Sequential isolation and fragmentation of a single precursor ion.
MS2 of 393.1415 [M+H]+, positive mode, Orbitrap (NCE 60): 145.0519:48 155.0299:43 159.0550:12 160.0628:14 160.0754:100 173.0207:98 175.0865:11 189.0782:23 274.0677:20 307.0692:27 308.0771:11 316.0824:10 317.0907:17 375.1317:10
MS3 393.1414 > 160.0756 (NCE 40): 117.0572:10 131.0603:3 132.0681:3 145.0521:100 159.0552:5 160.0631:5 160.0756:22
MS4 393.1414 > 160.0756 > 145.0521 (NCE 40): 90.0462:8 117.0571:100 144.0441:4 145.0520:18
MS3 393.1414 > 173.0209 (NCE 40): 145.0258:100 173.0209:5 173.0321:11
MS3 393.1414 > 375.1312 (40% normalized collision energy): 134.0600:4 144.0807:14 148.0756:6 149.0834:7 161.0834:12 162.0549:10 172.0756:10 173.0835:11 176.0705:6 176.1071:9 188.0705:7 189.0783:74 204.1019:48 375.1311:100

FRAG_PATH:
C20H20F3N2O3+ -(C10H10F3NO2)-> C10H10NO+ -(CH3)-> C9H7NO+
C20H20F3N2O3+ -(C12H16N2O2)-> C8H4F3O+
C20H20F3N2O3+ -(H2O)-> C20H18F3N2O2+
{"formula": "C20H19F3N2O3", "smiles": "COc1ccc(NC(=O)c2cccc(C(F)(F)F)c2)cc1N1CCCCC1=O"}
